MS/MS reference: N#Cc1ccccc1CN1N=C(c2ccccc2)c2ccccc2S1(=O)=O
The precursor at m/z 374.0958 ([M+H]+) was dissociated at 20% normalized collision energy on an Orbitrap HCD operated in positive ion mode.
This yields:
strong (>30%): 229.032 [C13H9O2S+] 374.096 [C21H16N3O2S+]
medium (5-30%): 116.050 [C8H6N+] 192.081 [C14H10N+]
weak (<5%): 149.023
